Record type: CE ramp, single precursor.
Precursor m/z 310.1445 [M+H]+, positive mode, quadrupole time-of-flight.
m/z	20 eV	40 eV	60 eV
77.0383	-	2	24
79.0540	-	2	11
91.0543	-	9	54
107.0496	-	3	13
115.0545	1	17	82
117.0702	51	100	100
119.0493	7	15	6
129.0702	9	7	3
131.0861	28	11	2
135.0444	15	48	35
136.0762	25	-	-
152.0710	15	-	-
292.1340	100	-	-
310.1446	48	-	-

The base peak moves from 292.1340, C19H18NO2+, at the lowest energy to 117.0702, C9H9+, at the highest.
Fragmentation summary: 292.1340 C19H18NO2+, 152.0710 C8H10NO2+, 136.0762 C8H10NO+, 135.0444 C8H7O2+, 131.0861 C10H11+, 119.0493 C8H7O+, 117.0702 C9H9+, 115.0545 C9H7+
Predicted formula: C19H19NO3
Candidate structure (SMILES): O=C(CC1CCc2ccccc21)NCc1cccc(C(=O)O)c1
